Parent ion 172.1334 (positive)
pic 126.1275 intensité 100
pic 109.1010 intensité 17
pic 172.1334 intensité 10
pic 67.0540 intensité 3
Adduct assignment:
[M+H]+
Which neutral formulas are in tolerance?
C9H17NO2 (+1.1 ppm)
Formula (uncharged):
C9H17NO2
Precursor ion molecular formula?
C9H18NO2+
Losses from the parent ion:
CH2O2 (formic acid (or H2O + CO)) to 126.1275
What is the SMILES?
CC1CCCC(C(N)C(=O)O)C1
Instrument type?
Orbitrap ID-X
Collision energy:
20% (normalized)
